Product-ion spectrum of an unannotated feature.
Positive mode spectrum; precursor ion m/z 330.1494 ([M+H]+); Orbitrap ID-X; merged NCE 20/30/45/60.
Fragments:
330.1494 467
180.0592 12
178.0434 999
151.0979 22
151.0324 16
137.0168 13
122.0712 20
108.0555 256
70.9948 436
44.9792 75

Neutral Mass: 329.1423
Fragments: 178.0434 C8H8N3S+; 108.0555 C5H6N3+
Formula: C15H19N7S
Rdbe: 10
Smiles: Cn1ccc(-c2nc(CN3CCC(c4ncn[nH]4)CC3)cs2)n1
Name: 1-{[2-(1-methyl-1H-pyrazol-3-yl)-1,3-thiazol-4-yl]methyl}-4-(4H-1,2,4-triazol-3-yl)piperidine
